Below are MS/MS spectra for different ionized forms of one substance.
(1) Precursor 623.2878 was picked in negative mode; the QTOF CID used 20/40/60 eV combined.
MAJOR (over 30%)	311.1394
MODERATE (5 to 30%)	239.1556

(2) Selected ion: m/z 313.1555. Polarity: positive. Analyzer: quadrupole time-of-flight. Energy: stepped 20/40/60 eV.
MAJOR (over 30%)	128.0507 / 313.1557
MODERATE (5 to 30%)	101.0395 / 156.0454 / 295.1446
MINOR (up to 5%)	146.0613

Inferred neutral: 312.1475 from 623.2878 as [2M-H]-, 312.1482 from 313.1555 as [M+H]+
1. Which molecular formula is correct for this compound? C18H20N2O3
2. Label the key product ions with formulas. from the [M+H]+ precursor, 295.1446 C18H19N2O2+, 156.0454 C10H6NO+, 146.0613 C9H8NO+, 128.0507 C9H6N+
3. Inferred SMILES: C(CC1CCCN(C(=O)c2nccc3ccccc23)C1)C(=O)O
